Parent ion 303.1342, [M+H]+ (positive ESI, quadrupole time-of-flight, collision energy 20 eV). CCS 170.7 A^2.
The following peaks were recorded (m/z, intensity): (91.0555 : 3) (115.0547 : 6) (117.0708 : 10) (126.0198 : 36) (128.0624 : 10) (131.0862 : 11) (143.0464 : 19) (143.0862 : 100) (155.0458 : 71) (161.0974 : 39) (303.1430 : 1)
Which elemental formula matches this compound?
C16H18N2O4
Enter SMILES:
COc1cc(C(=O)NCC2CCOC2c2ccccc2)on1
